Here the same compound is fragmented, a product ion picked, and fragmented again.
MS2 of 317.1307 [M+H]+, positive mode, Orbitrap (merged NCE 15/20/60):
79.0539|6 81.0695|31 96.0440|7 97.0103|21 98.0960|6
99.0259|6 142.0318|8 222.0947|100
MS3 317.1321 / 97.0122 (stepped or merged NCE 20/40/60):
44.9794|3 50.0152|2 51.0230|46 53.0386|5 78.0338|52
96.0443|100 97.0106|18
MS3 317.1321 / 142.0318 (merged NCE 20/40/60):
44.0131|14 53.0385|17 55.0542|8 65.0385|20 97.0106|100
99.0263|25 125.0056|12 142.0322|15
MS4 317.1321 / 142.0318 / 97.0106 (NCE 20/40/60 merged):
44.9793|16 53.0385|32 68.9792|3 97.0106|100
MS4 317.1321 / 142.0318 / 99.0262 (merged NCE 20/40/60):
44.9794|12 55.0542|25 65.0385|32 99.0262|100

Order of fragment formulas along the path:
C17H21N2O2S+, minus C11H13NO gives C6H8NOS+, minus CH3NO gives C5H5S+
C17H21N2O2S+, minus C11H13NO gives C6H8NOS+, minus CHNO gives C5H7S+
Formula: C17H20N2O2S
Smiles: O=C(Cc1cccs1)NC1CCC(Oc2ccccn2)CC1
